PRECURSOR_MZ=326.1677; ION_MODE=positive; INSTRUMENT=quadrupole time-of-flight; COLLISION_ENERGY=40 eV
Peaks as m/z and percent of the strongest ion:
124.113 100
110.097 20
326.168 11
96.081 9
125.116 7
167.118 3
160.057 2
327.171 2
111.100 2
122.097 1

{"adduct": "[M+H]+", "formula": "C16H21F2N3O2", "name": "4-(2,2-difluoroethoxy)-N-[(hexahydro-1H-pyrrolizin-7a-yl)methyl]pyridine-2-carboxamide", "smiles": "O=C(NCC12CCCN1CCC2)c1cc(OCC(F)F)ccn1"}
